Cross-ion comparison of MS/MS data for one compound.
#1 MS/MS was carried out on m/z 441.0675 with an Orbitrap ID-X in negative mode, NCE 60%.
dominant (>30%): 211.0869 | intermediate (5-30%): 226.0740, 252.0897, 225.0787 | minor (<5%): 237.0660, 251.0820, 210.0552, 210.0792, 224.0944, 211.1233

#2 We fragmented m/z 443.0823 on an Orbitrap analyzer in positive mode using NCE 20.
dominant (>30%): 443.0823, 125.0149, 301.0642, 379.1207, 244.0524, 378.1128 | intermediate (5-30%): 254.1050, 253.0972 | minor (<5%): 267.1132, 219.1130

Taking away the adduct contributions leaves 442.0748 from 441.0675 as [M-H]-; 442.0750 from 443.0823 as [M+H]+.
Question: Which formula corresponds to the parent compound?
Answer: C22H19ClN2O4S
Question: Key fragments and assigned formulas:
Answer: from the [M+H]+ precursor, 301.0642 C15H13N2O3S+; 254.1050 C15H14N2O2+; 253.0972 C15H13N2O2+; 125.0149 C7H6Cl+
Question: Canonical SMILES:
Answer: Cc1ccc2c(c1)N(C)C(=O)c1cc(NS(=O)(=O)Cc3ccccc3Cl)ccc1O2
